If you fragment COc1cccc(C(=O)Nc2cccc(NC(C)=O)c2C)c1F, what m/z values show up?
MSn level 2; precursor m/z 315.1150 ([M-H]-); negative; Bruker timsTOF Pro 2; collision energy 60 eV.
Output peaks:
{"mz_values": [75.024, 89.004, 90.011, 91.020, 95.030, 105.035, 110.017, 119.061, 131.038, 146.047, 147.057], "intensity_values": [0.51, 0.02, 0.04, 0.28, 0.13, 0.49, 0.08, 0.03, 0.05, 0.05, 1.00]}
Ion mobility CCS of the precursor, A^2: 178.8
